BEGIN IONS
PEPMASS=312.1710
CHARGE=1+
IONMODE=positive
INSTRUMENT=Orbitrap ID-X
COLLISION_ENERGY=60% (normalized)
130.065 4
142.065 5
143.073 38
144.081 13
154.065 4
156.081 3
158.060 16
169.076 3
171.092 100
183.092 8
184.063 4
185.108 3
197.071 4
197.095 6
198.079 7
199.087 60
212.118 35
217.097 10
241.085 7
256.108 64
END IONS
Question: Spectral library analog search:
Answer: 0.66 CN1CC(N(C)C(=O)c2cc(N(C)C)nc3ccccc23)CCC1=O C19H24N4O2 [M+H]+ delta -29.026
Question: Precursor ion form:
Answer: [M+H]+
Question: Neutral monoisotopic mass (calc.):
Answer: 311.1634
Question: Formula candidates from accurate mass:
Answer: C18H21N3O2 (+1.1 ppm), C15H25ClF3N (+3.1 ppm), C8H22FN9OS (-4.8 ppm); 14 CHNOPSFCl formulas within 5 ppm
Question: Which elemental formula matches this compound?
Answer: C18H21N3O2
Question: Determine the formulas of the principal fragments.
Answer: 256.108 C14H14N3O2+, 217.097 C12H13N2O2+, 212.118 C13H14N3+
Question: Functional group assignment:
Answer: benzene ring, pyrimidine
Question: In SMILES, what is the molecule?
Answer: Cn1c(=O)c2c(-c3ccccc3)n(C(C)(C)C)cc2n(C)c1=O
Question: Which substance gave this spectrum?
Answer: 6-tert-butyl-1,3-dimethyl-5-phenyl-1H-pyrrolo[3,4-d]pyrimidine-2,4(3H,6H)-dione
